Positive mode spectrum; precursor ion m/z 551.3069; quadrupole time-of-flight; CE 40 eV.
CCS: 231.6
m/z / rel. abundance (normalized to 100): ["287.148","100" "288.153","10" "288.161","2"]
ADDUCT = [2M+Na]+
NEUTRAL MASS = 264.1586
FORMULA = C13H20N4O2
